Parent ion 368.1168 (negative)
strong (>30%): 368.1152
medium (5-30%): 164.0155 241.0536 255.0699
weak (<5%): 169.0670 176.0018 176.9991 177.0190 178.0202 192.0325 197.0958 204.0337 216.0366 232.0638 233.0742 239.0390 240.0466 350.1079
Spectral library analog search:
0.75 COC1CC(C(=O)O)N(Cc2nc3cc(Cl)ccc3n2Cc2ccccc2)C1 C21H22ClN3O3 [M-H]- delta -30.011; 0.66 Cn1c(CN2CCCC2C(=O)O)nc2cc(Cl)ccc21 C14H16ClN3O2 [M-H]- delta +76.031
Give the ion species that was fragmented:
[M-H]-
Formula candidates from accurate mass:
C20H20ClN3O2 (-0.9 ppm), C18H16FN5O3 (+1.0 ppm), C10H17F6N5O3 (+1.4 ppm), C13H19F4N5OS (-1.5 ppm), C12H21ClFN5O5 (+6.9 ppm); 91 CHNOPSFCl formulas within 10 ppm
What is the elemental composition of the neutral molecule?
C20H20ClN3O2
What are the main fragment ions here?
255.0699 C15H12ClN2-, 241.0536 C14H10ClN2-, 204.0337 C10H7ClN3-
Functional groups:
carboxylic acid, tertiary amine, benzene ring, pyrrolidine, imidazole, aryl chloride
Elucidated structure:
O=C(O)C1CCCN1Cc1nc2cc(Cl)ccc2n1Cc1ccccc1
Instrument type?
Bruker timsTOF Pro 2
Which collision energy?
20/40/60 eV combined
Collision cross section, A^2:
200.0
